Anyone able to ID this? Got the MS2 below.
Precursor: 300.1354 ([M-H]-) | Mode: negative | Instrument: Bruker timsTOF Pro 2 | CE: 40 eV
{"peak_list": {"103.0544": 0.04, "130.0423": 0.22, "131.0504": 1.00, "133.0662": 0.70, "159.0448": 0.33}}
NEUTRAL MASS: 301.1426
PRECURSOR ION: C16H18N3O3-
FRAGMENTS: 159.0448 C10H7O2-; 133.0662 C9H9O-; 131.0504 C9H7O-; 130.0423 C7H4N3-; 103.0544 C8H7-
FORMULA: C16H19N3O3
RDBE: 9
GROUPS: amide, phenol, methoxy, benzene ring, pyrazole
NAME: 7-hydroxy-N-[(3-methoxy-1-methyl-1H-pyrazol-4-yl)methyl]-2,3-dihydro-1H-indene-1-carboxamide
SMILES: c1cc(O)c2c(c1)CCC2C(=O)NCc1cn(C)nc1OC
